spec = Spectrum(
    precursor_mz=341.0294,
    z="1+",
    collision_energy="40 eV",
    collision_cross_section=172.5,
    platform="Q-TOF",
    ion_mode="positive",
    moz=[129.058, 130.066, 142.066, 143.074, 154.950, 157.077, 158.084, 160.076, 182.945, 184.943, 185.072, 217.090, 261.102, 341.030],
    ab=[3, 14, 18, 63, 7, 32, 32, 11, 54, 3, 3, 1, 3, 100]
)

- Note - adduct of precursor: [M+H]+
- Which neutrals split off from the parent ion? BrH (hydrogen bromide) to 261.102
- Provide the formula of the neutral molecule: C17H13BrN2O
- Predicted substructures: amide; benzene ring; pyridine; aryl bromide
- Proposed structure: O=C(NCc1ccc2ncccc2c1)c1ccccc1Br
